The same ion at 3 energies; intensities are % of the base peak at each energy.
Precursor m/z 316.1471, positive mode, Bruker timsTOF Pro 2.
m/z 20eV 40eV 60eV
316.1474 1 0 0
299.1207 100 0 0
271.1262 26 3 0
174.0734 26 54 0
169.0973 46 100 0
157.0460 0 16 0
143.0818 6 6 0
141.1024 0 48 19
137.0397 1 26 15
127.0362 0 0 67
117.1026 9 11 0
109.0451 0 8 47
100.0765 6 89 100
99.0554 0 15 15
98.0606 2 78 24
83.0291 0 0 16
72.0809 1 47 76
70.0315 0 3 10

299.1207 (C14H17F2N2O3+) dominates at low energy and 100.0765 (C5H10NO+) at high energy.
- So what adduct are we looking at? [M+H]+
- Formula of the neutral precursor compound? C14H19F2N3O3
- Write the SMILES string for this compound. C(COc1ccc(F)c(F)c1)NC(=O)NCC(C)(C)C(N)=O
